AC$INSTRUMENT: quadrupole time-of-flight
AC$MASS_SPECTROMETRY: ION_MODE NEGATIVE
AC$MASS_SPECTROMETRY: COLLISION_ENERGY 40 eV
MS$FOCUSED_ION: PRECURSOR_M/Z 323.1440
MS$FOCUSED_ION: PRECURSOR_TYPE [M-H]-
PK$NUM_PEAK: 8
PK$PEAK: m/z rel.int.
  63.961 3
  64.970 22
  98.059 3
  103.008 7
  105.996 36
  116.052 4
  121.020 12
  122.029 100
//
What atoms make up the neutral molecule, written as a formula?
C16H24N2O3S
Proposed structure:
CC(C)NS(=O)(=O)Cc1ccccc1CNC(=O)C1CCC1
